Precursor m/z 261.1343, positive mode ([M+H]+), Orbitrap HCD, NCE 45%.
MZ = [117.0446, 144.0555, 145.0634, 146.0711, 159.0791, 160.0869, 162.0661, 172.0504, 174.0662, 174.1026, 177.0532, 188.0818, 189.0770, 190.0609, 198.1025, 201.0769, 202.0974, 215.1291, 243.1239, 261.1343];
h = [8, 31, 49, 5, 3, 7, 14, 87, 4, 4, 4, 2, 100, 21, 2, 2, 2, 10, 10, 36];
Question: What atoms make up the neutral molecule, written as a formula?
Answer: C13H16N4O2
Question: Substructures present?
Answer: amide; alcohol; aniline nitrogen; benzene ring; pyrimidine
Question: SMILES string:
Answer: c1nc(N)c2ccc(C(=O)NC(CC)CO)cc2n1
